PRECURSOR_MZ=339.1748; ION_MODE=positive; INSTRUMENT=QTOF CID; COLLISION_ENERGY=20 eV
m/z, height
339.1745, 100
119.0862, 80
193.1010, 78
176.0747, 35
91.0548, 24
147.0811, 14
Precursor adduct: [M+H]+. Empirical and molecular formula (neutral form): C17H26N2O3S. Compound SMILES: CC(Cc1ccccc1)C(=O)NCC1CCN(S(C)(=O)=O)CC1.
